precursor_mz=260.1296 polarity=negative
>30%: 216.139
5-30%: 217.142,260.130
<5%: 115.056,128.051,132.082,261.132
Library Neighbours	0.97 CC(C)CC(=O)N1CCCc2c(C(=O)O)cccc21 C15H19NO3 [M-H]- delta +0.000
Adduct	[M-H]-
Neutral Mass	261.1365
Formula	C15H19NO3
Precursor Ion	C15H18NO3-
Name	1-(2-methylbutanoyl)-1,2,3,4-tetrahydroquinoline-5-carboxylic acid
Smiles	CC(CC)C(=O)N1CCCc2c(C(=O)O)cccc21
Instrument	Bruker timsTOF Pro 2
Collision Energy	20/40/60 eV combined
Ccs	167.5
